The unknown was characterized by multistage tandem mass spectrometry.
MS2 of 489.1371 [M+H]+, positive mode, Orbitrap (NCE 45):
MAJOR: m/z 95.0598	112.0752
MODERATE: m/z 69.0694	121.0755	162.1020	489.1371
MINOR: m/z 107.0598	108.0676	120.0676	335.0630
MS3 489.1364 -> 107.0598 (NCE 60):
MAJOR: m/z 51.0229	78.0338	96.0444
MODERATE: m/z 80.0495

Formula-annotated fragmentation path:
C21H25N6O4S2+ -(C15H18N4O4S2)-> C6H7N2+
Assigned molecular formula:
C21H24N6O4S2
SMILES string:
O=C(c1nnc(-c2csc(S(=O)(=O)N3CCN(c4ccccn4)CC3)c2)o1)N1CCCCC1
Compound:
1-({4-[5-(PIPERIDINE-1-CARBONYL)-1,3,4-OXADIAZOL-2-YL]THIOPHEN-2-YL}SULFONYL)-4-(PYRIDIN-2-YL)PIPERAZINE
